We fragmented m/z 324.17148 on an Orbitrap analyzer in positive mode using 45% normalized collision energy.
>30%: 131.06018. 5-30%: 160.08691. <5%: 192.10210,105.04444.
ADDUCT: [M+H]+
CANDIDATE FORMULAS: C12H21N9S (+0.4 ppm), C19H21N3O2 (+2.6 ppm), C11H22F5N3O2 (+3.0 ppm), C11H25N5O4S (+4.6 ppm); 15 CHNOPSFCl formulas within 5 ppm
FORMULA: C19H21N3O2
PRECURSOR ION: C19H22N3O2+
FRAGMENTS: 160.08691 C9H10N3+; 131.06018 C8H7N2+
NAME: 2-({imidazo[1,2-a]pyridin-2-yl}methyl)-6,7-dimethoxy-1,2,3,4-tetrahydroisoquinoline
SMILES: COc1cc2c(cc1OC)CN(Cc1cn3ccccc3n1)CC2
